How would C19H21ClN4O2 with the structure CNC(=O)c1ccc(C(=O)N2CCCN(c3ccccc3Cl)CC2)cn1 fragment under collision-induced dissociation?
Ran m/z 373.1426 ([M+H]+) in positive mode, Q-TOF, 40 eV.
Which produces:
tall, > 30 % at m/z 120.045 147.056 163.051 165.066 207.068 261.079 355.132.
medium, 5–30 % at m/z 314.105.
CCS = 188.4
